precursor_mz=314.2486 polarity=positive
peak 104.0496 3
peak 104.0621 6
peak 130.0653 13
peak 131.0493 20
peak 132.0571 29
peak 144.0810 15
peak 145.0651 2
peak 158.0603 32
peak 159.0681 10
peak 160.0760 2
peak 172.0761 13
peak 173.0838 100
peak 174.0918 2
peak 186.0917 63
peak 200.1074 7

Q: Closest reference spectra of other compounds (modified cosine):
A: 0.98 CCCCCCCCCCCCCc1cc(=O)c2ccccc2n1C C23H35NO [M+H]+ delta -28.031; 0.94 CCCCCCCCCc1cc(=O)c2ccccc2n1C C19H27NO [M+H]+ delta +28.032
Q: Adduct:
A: [M+H]+
Q: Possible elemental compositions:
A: C18H32FNO2 (-1.2 ppm), C21H31NO (+2.4 ppm), C11H29F2N7O (+3.7 ppm)
Q: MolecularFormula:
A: C21H31NO
Q: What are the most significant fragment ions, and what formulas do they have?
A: 186.0917 C12H12NO+, 173.0838 C11H11NO+, 158.0603 C10H8NO+
Q: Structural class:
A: Quinolones and derivatives
Q: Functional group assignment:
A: benzene ring, pyridine, long alkyl chain
Q: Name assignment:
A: 1-Methyl-2-undecylquinolin-4(1H)-one
Q: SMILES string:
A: CCCCCCCCCCCc1cc(=O)c2ccccc2n1C
Q: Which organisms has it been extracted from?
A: Tetradium ruticarpum
Q: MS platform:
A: Orbitrap ID-X
Q: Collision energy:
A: NCE 75%
